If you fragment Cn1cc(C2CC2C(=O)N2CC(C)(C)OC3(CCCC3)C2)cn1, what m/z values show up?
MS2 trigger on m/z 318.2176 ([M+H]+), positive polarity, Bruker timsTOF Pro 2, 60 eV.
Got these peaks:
  Peak m/z height (%) assignment
   77.0384         27      C6H5+
   79.0543         34      C6H7+
   80.0495         70     C5H6N+
   81.0698         27      C6H9+
   94.0655         91     C6H8N+
  105.0448         41    C6H5N2+
  106.0525         25    C6H6N2+
  121.0763        100    C7H9N2+
CCS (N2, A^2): 191.5
